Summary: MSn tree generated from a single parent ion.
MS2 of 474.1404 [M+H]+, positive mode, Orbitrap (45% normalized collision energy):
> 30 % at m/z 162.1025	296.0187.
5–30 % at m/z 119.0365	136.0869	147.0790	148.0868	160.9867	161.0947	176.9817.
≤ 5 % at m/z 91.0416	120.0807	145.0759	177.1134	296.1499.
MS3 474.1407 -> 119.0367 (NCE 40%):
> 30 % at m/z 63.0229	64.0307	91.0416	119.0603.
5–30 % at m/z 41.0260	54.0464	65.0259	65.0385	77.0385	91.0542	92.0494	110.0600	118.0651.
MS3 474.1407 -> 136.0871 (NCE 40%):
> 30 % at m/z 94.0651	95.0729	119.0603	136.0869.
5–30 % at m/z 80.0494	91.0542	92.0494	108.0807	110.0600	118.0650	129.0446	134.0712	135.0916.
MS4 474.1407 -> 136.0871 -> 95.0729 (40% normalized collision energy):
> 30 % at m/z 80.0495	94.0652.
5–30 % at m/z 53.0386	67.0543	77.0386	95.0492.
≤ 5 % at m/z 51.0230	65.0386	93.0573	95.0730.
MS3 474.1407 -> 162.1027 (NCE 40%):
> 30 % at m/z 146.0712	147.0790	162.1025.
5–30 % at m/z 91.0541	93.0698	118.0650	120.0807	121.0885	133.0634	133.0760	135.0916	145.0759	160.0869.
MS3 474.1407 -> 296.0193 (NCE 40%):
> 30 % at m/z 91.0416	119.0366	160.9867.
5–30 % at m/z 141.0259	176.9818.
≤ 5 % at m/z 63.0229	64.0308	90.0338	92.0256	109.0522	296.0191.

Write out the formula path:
C22H22F2N5O3S+ -(C15H12F2N2O3S)-> C7H10N3+ -(CHN2)-> C6H9N+
C22H22F2N5O3S+ -(C13H10F2N2O3S)-> C9H12N3+
C22H22F2N5O3S+ -(C9H14N4)-> C13H8F2NO3S+
formula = C22H21F2N5O3S
smiles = Nc1nccc(C2CCCN(C(=O)c3cccc(NS(=O)(=O)c4ccc(F)c(F)c4)c3)C2)n1
